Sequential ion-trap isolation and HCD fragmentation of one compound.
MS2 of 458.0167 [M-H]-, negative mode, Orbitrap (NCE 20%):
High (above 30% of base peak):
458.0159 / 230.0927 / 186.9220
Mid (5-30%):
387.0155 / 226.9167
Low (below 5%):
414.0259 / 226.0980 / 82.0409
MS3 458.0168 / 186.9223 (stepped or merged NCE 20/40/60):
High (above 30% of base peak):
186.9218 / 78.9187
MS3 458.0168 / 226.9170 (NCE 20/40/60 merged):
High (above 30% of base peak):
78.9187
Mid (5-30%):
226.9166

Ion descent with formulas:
C20H17BrN3O3S-, minus C14H13N3O3 gives C6H4BrS-
C20H17BrN3O3S-, minus C12H13N3O2 gives C8H4BrOS-
Write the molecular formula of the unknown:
C20H18BrN3O3S
SMILES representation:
c1cc(Br)ccc1SCC(=O)Nc1cn(CCc2ccccc2)nc1C(=O)O
